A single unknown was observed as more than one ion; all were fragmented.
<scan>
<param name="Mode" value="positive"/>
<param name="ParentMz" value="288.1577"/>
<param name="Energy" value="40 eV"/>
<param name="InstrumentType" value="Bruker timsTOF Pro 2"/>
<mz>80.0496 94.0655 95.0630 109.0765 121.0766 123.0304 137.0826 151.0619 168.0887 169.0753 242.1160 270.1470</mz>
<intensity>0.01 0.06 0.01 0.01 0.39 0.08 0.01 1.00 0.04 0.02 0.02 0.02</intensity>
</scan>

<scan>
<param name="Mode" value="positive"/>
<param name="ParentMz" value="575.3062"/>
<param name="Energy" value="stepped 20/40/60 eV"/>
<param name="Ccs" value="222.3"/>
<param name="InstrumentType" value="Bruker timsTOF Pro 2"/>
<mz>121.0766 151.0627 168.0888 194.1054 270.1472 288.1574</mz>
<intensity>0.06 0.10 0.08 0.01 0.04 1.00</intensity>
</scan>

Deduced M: 287.1504 from 288.1577 as [M+H]+, 287.1495 from 575.3062 as [2M+H]+.
Question: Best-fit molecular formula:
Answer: C13H17N7O
Question: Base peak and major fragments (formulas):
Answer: from the [2M+H]+ precursor, 288.1574 C13H18N7O+, 270.1472 C13H16N7+, 168.0888 C6H10N5O+, 151.0627 C6H7N4O+, 121.0766 C7H9N2+
Question: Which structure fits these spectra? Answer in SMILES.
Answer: O=C(c1nc2n(n1)CCCN2)N1CCCc2n[nH]cc2C1
Question: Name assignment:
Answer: 5-{4H,5H,6H,7H-[1,2,4]triazolo[1,5-a]pyrimidine-2-carbonyl}-2H,4H,5H,6H,7H,8H-pyrazolo[4,3-c]azepine
